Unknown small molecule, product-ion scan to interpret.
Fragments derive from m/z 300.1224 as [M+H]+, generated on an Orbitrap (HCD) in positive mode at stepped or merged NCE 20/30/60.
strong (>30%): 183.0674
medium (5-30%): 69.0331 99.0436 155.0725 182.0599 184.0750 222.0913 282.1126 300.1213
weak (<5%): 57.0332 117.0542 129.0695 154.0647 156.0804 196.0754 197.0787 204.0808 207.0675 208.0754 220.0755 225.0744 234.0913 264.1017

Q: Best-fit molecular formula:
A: C17H17NO4
Q: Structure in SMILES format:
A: OC1COCC(N2c3ccccc3Oc3ccccc32)C1O
